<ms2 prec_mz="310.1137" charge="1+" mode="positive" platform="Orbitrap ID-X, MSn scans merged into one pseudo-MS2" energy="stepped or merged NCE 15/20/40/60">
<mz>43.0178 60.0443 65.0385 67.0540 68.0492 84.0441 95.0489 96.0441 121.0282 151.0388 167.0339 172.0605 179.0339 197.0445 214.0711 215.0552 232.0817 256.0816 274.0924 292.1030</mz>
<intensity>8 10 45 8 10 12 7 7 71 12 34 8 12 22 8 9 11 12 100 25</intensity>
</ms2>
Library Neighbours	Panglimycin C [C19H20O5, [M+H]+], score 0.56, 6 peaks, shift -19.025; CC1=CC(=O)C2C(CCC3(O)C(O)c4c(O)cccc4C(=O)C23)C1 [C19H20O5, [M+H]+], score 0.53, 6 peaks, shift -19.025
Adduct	[M+H]+
Neutral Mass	309.1060
Formula	C11H19NO9
Neutral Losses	H2O (water) to 292.1030; H4O2 (two waters) to 274.0924
Class	Organooxygen compounds / Carbohydrates and carbohydrate conjugates
Np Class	Carbohydrates; Aminosugars and aminoglycosides; Aminosugars
Smiles	CC(=O)NC1C(O)CC(O)(C(=O)O)OC1C(O)C(O)CO
Name	N-acetylneuraminic acid
Reported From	Homo sapiens
